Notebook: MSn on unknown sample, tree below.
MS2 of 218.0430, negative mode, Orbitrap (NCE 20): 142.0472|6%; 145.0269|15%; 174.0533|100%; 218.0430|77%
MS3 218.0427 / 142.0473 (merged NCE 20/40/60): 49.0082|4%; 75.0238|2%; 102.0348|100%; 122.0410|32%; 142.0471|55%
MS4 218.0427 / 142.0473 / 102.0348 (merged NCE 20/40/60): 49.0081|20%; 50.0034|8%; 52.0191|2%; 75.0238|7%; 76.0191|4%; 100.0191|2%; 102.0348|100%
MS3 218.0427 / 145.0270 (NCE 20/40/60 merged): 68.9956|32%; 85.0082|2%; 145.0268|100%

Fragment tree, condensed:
C9H7F3NO2-, minus C2HFO2 gives C7H6F2N-, minus F2H2 gives C7H4N-
C9H7F3NO2-, minus C2H3NO2 gives C7H4F3-
Precursor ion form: [M-H]-. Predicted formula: C9H8F3NO2. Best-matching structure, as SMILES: O=C(O)CNc1cccc(C(F)(F)F)c1.
